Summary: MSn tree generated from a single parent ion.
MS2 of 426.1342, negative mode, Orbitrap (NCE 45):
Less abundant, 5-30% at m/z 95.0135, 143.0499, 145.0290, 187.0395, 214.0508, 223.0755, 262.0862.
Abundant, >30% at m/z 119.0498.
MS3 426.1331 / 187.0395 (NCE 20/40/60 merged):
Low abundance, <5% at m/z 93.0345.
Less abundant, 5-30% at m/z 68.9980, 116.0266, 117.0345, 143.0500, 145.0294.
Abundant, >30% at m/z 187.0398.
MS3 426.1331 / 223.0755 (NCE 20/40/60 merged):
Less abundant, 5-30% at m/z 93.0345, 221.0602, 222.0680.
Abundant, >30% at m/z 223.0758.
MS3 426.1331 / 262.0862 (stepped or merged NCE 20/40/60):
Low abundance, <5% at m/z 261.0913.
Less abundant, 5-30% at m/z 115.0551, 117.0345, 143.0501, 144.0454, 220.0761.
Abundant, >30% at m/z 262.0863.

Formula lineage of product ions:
C26H20NO5-, minus C15H13NO2 gives C11H7O3-
C26H20NO5-, minus C9H8O3 gives C17H12NO2-
Adduct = [M-H]-
Formula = C26H21NO5
Smiles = C(=CC(=O)C(C(=O)C=Cc1ccc(O)cc1)C(=O)Nc1ccccc1)c1ccc(O)cc1
Name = CMC2.24
